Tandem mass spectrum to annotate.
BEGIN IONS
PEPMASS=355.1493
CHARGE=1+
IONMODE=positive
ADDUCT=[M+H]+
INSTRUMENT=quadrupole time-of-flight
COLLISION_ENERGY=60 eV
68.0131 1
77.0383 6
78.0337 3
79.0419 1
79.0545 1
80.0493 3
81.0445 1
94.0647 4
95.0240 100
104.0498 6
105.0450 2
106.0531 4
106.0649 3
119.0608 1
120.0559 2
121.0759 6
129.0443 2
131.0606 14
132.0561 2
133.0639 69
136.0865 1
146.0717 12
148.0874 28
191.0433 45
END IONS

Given [M+H]+, one obtains M = 355.1493 - 1.0073 = 354.1420 Da.
77 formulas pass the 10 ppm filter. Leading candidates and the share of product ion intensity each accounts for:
C17H21ClF2N4 -0.7 ppm, 100%
C15H17F3N6O +1.2 ppm, 100%
C16H22N2O7 -1.9 ppm, 100%
C13H22N8S2 +3.2 ppm, 100%
C18H16F2N6 +4.4 ppm, 100%
The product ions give C15H17F3N6O and C16H22N2O7 the same support; formula: C15H17F3N6O (+1.2 ppm, RDBE 9).
Major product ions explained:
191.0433 C7H6F3N2O+, loss of C8H12N4
148.0874 C8H10N3+, loss of C7H8F3N3O
146.0717 C8H8N3+, loss of C7H10F3N3O
131.0606 C8H7N2+, loss of C7H11F3N4O
121.0759 C7H9N2+, loss of C8H9F3N4O
104.0498 C7H6N+, loss of C8H12F3N5O
95.0240 C4H3N2O+, loss of C11H15F3N4
80.0493 C5H6N+, loss of C10H12F3N5O
Which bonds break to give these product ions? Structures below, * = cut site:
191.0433 *C(=O)c1cnn(CCC(F)(F)F)c1
146.0717 *c1ccc(C2CCCN2*)nn1
95.0240 *C(=O)c1cnn(*)c1
So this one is 6-{1-[1-(3,3,3-trifluoropropyl)-1H-pyrazole-4-carbonyl]pyrrolidin-2-yl}pyridazin-3-amine, C15H17F3N6O, with SMILES Nc1ccc(C2CCCN2C(=O)c2cnn(CCC(F)(F)F)c2)nn1.
